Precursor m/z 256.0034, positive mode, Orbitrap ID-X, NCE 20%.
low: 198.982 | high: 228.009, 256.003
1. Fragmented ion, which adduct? [M+H]+
2. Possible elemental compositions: C11H4F3NOS (-1.7 ppm), C10H7Cl2N3O (-1.9 ppm), C6H10NO6PS (-2.0 ppm), C7H10ClNO5S (-2.7 ppm); 13 CHNOPSFCl formulas within 5 ppm
3. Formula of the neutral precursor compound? C10H7Cl2N3O
4. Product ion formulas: 228.009 C9H8Cl2N3+, 198.982 C8H5Cl2N2+
5. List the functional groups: aniline nitrogen; guanidine; benzene ring; aryl chloride
6. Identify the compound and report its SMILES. O=C1CN2Cc3c(ccc(Cl)c3Cl)NC2=N1
7. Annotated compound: anagrelide
